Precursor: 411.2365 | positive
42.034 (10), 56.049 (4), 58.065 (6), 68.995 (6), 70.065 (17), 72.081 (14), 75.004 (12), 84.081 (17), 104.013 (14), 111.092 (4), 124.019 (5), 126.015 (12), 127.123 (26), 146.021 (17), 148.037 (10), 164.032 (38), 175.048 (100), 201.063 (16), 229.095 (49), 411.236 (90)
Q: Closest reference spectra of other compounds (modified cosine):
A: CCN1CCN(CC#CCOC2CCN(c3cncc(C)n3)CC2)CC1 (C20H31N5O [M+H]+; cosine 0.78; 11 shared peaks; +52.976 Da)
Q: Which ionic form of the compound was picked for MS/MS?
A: [M+H]+
Q: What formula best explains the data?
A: C21H29F3N4O
Q: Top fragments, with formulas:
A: 229.095 C11H12F3N2+, 175.048 C7H6F3N2+, 127.123 C7H15N2+
Q: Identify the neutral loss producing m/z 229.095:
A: C10H18N2O
Q: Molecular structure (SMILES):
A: C(F)(F)(F)c1ccnc(N2CCC(OCC#CCN3CCN(CC)CC3)CC2)c1
Q: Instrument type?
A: Orbitrap ID-X, MSn scans merged into one pseudo-MS2
Q: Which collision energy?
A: NCE 20/40/45/60 merged
